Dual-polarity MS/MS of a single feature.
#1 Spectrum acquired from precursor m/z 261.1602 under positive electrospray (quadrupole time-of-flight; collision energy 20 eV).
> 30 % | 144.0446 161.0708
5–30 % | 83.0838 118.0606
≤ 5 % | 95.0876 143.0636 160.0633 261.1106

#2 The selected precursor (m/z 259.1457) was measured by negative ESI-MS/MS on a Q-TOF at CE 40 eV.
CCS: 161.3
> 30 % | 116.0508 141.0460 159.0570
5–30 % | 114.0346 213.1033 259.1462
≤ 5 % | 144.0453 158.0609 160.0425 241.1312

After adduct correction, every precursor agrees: 260.1529 from 261.1602 as [M+H]+, 260.1530 from 259.1457 as [M-H]-.
Q: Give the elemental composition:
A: C15H20N2O2
Q: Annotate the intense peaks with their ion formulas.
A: from the [M+H]+ precursor, 161.0708 C9H9N2O+, 144.0446 C9H6NO+, 83.0838 C6H11+
Q: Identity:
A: N-(1-hydroxy-3-methylpentan-3-yl)-1H-indole-7-carboxamide
Q: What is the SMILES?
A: CCC(C)(CCO)NC(=O)c1cccc2cc[nH]c12
